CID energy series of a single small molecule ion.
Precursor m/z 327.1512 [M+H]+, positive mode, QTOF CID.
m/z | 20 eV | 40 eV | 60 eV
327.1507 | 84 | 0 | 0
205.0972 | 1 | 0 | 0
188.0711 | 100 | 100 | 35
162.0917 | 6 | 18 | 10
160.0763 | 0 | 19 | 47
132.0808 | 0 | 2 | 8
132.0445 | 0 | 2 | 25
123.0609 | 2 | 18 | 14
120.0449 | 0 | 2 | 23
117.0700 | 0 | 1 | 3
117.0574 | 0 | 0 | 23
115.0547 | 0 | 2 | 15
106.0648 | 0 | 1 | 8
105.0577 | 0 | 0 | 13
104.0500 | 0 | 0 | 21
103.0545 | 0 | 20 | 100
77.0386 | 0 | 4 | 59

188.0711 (C11H10NO2+) is most intense at low collision energy but is overtaken by 103.0545 (C8H7+) at high collision energy.
FRAGMENTS: 188.0711 C11H10NO2+; 162.0917 C10H12NO+; 132.0445 C8H6NO+; 123.0609 C8H8F+; 120.0449 C7H6NO+; 117.0574 C8H7N+; 115.0547 C9H7+; 105.0577 C7H7N+
FORMULA: C19H19FN2O2
NAME: N-[2-(3-fluorophenyl)ethyl]-4-(2-oxopyrrolidin-1-yl)benzamide
SMILES: O=C(NCCc1cccc(F)c1)c1ccc(N2CCCC2=O)cc1
